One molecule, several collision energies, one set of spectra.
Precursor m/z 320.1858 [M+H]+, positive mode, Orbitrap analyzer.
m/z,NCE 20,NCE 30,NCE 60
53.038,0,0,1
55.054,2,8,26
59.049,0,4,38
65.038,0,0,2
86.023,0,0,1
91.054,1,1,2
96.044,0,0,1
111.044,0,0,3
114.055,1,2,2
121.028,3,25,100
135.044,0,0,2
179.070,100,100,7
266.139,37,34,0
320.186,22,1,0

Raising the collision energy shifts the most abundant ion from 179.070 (C10H11O3+) to 121.028 (C7H5O2+).
Fragments	266.139 C14H20NO4+, 179.070 C10H11O3+, 121.028 C7H5O2+, 59.049 C3H7O+, 55.054 C4H7+
Formula	C18H25NO4
Smiles	COCCOc1ccc(C(=O)N2CCC(OCC3CC3)C2)cc1
